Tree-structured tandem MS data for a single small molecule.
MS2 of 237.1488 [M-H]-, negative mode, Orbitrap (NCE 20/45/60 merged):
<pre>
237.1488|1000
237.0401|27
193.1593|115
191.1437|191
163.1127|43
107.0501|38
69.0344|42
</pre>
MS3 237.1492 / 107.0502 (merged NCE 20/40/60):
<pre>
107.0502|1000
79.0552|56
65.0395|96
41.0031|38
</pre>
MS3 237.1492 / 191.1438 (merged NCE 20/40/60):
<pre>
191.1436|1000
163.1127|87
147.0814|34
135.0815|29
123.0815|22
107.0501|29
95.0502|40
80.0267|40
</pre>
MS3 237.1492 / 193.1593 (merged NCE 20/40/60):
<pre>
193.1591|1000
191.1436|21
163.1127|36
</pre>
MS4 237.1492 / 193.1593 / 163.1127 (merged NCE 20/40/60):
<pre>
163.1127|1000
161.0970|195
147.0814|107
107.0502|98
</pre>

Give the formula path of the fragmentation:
C14H21O3-, minus C7H14O2 gives C7H7O-
C14H21O3-, minus CH2O2 gives C13H19O-
C14H21O3-, minus CO2 gives C13H21O-, minus C2H6 gives C11H15O-
Formula: C14H22O3
Smiles: CC1(C)CCCC2(C)C=C(C(=O)O)C(O)CC12
Name: 3-hydroxy-5,5,8a-trimethyl-3,4,4a,6,7,8-hexahydronaphthalene-2-carboxylic acid
